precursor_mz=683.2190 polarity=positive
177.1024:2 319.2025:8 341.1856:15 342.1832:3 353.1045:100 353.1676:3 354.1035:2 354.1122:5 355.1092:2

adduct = [2M+Na]+
neutral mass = 330.1150
formula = C16H18N4O2S
name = 4-ethyl-3-({[5-(3-methoxyphenyl)-1,3-oxazol-2-yl]methyl}sulfanyl)-5-methyl-4H-1,2,4-triazole
smiles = c1(CSc2nnc(C)n2CC)ncc(-c2cccc(OC)c2)o1
instrument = Bruker timsTOF Pro 2
collision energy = 40 eV
ccs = 259.6
